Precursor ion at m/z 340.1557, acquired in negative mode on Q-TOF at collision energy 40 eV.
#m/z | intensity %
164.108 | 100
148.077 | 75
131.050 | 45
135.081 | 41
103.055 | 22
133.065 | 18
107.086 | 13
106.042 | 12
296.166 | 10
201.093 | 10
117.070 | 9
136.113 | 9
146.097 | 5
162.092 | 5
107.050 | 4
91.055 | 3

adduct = [M-H]-
formula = C20H23NO4
fragments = 164.108 C10H14NO-, 148.077 C9H10NO-, 135.081 C9H11O-, 133.065 C9H9O-, 131.050 C9H7O-, 107.086 C8H11-, 106.042 C7H6O-, 103.055 C8H7-
rdbe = 10
smiles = O=C(O)c1ccccc1CCC(=O)N1CCCCCC1c1ccco1
